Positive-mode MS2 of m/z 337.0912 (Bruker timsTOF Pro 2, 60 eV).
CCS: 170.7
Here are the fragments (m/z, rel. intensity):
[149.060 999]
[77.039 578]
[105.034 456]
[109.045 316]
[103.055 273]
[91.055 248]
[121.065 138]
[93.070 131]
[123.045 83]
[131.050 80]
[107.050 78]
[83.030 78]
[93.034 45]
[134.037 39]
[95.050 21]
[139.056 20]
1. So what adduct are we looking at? [M+H]+
2. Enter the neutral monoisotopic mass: 336.0832
3. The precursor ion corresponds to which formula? C17H18FO4S+
4. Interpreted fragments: 109.045 C7H6F+, 105.034 C7H5O+, 93.070 C7H9+, 91.055 C7H7+, 77.039 C6H5+
5. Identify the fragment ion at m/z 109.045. C7H6F+
6. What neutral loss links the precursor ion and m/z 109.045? C10H12O4S
7. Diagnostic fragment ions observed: 109.045 = fluorobenzyl; 91.055 = benzyl/tropylium; 77.039 = phenyl
8. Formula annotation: C17H17FO4S
9. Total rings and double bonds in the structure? 9
10. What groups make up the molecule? methoxy; benzene ring; aryl fluoride
11. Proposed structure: COc1ccc(F)cc1CS(=O)Cc1cccc2c1OCCO2
